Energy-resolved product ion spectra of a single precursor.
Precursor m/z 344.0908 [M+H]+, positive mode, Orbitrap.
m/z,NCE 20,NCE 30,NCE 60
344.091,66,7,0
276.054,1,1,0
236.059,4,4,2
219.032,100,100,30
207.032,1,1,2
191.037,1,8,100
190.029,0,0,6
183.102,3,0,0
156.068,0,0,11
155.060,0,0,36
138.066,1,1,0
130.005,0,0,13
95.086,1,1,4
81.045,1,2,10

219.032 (C11H8ClN2O+) dominates at low energy and 191.037 (C10H8ClN2+) at high energy.
- Major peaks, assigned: 219.032 C11H8ClN2O+; 191.037 C10H8ClN2+; 156.068 C10H8N2+; 155.060 C10H7N2+; 81.045 C4H5N2+
- Which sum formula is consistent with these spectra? C16H14ClN5O2
- Candidate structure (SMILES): c1(Cl)ccc2nc3c(c(=O)n2c1)CN(C(=O)Cn1cccn1)CC3
